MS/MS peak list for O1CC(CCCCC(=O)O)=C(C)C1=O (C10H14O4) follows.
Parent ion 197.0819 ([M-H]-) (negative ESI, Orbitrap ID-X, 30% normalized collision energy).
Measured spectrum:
153.0918:999[C9H13O2-] 179.0709:813[C10H11O3-] 197.0813:420[C10H13O4-] 135.0813:366[C9H11O-] 125.0968:199[C8H13O-] 55.0186:158[C3H3O-] 165.0190:146 83.0499:117[C5H7O-] 111.0449:84[C6H7O2-] 151.0760:77[C9H11O2-] 107.0498:66[C7H7O-] 123.0813:58[C8H11O-] 97.0655:50[C6H9O-] 109.0657:49[C7H9O-] 97.0293:37[C5H5O2-] 57.0342:34[C3H5O-]
